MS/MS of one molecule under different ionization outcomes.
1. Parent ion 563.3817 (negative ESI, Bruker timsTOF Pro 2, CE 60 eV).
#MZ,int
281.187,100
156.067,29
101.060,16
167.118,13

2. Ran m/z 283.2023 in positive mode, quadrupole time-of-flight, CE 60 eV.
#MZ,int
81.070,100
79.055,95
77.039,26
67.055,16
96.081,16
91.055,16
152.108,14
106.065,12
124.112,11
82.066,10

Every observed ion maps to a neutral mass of 282.1945 from 563.3817 as [2M-H]-, 282.1950 from 283.2023 as [M+H]+.
Neutral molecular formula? C15H26N2O3. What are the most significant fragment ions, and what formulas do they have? from the [M+H]+ precursor, 96.081 C6H10N+, 81.070 C6H9+, 79.055 C6H7+, 77.039 C6H5+, 67.055 C5H7+. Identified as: 2-{[(4-cyclopropylpiperidine-1-carbonyl)amino]methyl}-3-methylbutanoic acid. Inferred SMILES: C1CC(C2CC2)CCN1C(=O)NCC(C(=O)O)C(C)C.
